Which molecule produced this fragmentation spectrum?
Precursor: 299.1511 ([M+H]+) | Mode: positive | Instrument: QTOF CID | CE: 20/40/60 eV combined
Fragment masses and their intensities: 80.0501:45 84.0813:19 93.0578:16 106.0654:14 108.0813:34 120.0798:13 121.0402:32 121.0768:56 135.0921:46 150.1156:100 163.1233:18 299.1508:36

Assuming [M+H]+, subtracting the adduct gives 299.1511 - 1.0073 = 298.1438 Da for the neutral.
My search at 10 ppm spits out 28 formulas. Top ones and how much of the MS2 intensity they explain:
C13H19FN4O3 -1.0 ppm, 97%
C14H23N2O3P -2.7 ppm, 97%
C16H18N4O2 +2.8 ppm, 97%
C11H19ClN8 +5.7 ppm, 97%
Coverage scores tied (C16H18N4O2, C11H19ClN8); formula set to C16H18N4O2 (+2.8 ppm, RDBE 10).
Formulas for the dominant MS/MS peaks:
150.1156 C9H14N2+, loss of C7H5N2O2
135.0921 C8H11N2+, loss of C8H8N2O2
121.0768 C7H9N2+, loss of C9H10N2O2
121.0402 C6H5N2O+, loss of C10H14N2O
108.0813 C7H10N+, loss of C9H9N3O2
84.0813 C5H10N+, loss of C11H9N3O2
80.0501 C5H6N+, loss of C11H13N3O2
Product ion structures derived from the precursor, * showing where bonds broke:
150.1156 *N(C)C(CC)c1ccncc1
121.0768 *C(c1ccncc1)N(*)C
108.0813 *CC(*)c1ccncc1
84.0813 *CN(C)C(*)CC
Annotated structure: {[3-(furan-3-yl)-1,2,4-oxadiazol-5-yl]methyl}(methyl)[1-(pyridin-4-yl)propyl]amine (C16H18N4O2), CCC(c1ccncc1)N(C)Cc1nc(-c2ccoc2)no1
Note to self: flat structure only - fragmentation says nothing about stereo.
